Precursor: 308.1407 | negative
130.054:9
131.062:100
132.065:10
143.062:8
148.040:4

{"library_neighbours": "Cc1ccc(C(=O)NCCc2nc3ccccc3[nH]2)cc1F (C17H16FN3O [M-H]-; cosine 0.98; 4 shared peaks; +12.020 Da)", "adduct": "[M-H]-", "neutral_mass": "309.1477", "formula": "C18H19N3O2", "smiles": "CCOc1ccc(C(=O)NCCc2nc3ccccc3[nH]2)cc1", "instrument": "Bruker timsTOF Pro 2", "collision_energy": "40 eV", "ccs": "181.6"}
